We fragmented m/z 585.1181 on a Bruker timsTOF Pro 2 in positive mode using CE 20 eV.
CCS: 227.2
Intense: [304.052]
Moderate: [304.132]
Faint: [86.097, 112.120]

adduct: [2M+Na]+
neutral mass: 281.0634
formula: C12H12FN3O2S
smiles: c1ccc(S(=O)(=O)Nc2nc(C)cc(C)n2)cc1F
name: N-(4,6-dimethylpyrimidin-2-yl)-3-fluorobenzene-1-sulfonamide
